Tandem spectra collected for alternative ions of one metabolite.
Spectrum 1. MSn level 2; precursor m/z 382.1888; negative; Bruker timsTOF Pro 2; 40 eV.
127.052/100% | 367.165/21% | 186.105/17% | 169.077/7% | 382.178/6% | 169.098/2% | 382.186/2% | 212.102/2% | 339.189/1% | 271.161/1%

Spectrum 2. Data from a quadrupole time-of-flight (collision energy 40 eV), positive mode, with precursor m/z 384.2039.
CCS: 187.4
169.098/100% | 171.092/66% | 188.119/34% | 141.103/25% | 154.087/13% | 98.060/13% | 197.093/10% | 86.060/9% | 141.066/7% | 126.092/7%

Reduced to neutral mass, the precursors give 383.1961 from 382.1888 as [M-H]-, 383.1966 from 384.2039 as [M+H]+.
Q: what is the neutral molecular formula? C20H25N5O3. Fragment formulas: from the [M-H]- precursor, 367.165 C19H21N5O3-, 186.105 C11H12N3-, 169.077 C11H9N2-, 127.052 C5H7N2O2-. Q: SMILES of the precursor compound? CC1(C)NC(=O)N(CCCC(=O)NCCc2cnn(-c3ccccc3)c2)C1=O.
